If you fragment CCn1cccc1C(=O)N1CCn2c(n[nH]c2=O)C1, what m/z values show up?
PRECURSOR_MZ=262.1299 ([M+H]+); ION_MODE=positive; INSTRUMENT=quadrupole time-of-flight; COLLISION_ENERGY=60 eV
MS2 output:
66.035/5 C4H4N+|77.039/9 C6H5+|78.035/9 C5H4N+|79.042/5 C5H5N+|80.050/4 C5H6N+|83.025/9 C3H3N2O+|86.036/5 C2H4N3O+|93.058/16 C6H7N+|94.030/100 C5H4NO+|94.066/34 C6H8N+|96.045/4 C5H6NO+|104.050/8 C7H6N+|107.038/5|112.052/11 C4H6N3O+|122.061/88 C7H8NO+|139.063/15 C5H7N4O+
Collision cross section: 160.7
